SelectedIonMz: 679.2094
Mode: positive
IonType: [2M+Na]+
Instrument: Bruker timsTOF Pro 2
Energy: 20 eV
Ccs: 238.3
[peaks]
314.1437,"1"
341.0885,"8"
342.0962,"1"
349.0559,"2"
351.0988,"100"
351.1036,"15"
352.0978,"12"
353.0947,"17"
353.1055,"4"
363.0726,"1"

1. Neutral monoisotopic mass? 328.1093
2. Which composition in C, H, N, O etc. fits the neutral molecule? C14H20N2O5S
